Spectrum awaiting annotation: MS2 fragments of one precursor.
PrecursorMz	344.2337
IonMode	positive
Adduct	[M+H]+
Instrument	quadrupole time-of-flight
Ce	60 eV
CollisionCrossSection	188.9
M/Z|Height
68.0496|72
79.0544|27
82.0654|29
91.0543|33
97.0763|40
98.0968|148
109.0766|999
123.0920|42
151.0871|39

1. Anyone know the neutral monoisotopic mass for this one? 343.2260
2. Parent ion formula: C20H30N3O2+
3. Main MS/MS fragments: 151.0871 C8H11N2O+; 123.0920 C7H11N2+; 109.0766 C6H9N2+; 98.0968 C6H12N+; 97.0763 C5H9N2+; 91.0543 C7H7+; 68.0496 C4H6N+
4. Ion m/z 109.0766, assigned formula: C6H9N2+
5. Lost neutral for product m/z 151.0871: C12H19NO
6. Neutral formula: C20H29N3O2
7. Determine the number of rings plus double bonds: 8
8. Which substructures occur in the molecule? amide; piperidine; furan; pyrazole
9. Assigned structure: CCc1ccc(C2CC(C)CCN2C(=O)CCc2cn(C)nc2C)o1
